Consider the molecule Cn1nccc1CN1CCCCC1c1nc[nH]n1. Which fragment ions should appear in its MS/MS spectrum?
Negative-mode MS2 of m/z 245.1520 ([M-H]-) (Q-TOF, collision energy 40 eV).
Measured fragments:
81.033	11
81.045	2
82.040	5
93.020	17
94.040	100
95.048	4
107.048	22
118.041	3
120.054	4
121.052	12
132.058	2
134.072	3
136.088	5
149.083	17
163.099	38
245.152	34
Collision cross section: 169.1
